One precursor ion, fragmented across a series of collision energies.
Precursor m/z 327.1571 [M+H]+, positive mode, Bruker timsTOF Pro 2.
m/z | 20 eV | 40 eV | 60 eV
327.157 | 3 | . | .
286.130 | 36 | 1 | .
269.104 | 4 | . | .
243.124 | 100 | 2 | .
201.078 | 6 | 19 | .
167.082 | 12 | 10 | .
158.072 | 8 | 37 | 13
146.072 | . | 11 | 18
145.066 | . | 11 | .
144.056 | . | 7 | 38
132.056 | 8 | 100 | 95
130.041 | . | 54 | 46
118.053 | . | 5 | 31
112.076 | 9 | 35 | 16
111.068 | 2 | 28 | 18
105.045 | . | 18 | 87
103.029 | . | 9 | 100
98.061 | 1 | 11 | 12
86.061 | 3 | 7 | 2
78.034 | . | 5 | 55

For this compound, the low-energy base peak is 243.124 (C13H15N4O+) and the high-energy base peak is 103.029 (C6H3N2+).
Interpreted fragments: 286.130 C14H16N5O2+; 243.124 C13H15N4O+; 201.078 C10H9N4O+; 167.082 C8H11N2O2+; 158.072 C9H8N3+; 146.072 C8H8N3+; 144.056 C8H6N3+; 132.056 C7H6N3+. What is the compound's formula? C16H18N6O2. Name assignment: 3-{3-[3-(3-methyl-1,2,4-oxadiazol-5-yl)morpholin-4-yl]azetidin-1-yl}pyridine-2-carbonitrile. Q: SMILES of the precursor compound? c1ccc(N2CC(N3CCOCC3c3nc(C)no3)C2)c(C#N)n1.
